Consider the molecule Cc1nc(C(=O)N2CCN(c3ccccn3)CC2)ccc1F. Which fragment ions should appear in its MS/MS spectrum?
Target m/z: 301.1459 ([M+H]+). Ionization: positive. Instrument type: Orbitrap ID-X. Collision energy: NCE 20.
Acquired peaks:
strong (>30%): 301.1458 181.0770
weak (<5%): 121.0759 258.1036 283.1353 156.0453
